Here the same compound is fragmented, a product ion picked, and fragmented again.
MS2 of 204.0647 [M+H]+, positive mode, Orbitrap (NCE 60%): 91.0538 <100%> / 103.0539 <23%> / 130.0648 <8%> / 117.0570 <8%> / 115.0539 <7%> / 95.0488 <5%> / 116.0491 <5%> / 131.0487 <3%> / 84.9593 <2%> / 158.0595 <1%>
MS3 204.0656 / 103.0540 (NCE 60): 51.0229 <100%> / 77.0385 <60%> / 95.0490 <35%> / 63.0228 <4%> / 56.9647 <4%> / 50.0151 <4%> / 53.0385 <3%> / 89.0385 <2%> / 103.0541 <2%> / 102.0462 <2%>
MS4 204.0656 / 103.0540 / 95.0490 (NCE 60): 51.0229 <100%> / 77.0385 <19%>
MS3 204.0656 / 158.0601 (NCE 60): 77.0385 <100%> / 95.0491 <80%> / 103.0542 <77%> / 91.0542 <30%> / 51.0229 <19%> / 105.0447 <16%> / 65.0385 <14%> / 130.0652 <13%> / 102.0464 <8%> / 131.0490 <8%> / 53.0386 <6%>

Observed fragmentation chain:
C11H10NO3+, minus CH2O2 gives C10H8NO+
Question: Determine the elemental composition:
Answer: C11H9NO3
Question: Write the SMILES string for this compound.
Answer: O=C(O)c1ncc(Cc2ccccc2)o1
